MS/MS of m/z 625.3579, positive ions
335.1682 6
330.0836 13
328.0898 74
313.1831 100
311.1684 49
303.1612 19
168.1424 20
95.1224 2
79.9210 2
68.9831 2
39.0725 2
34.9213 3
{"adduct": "[2M+H]+", "formula": "C15H22F2N4O", "precursor_ion": "C30H45F4N8O2+", "fragments": "313.1831 C15H23F2N4O+", "instrument": "Bruker timsTOF Pro 2", "collision_energy": "40 eV", "ccs": "247.9"}
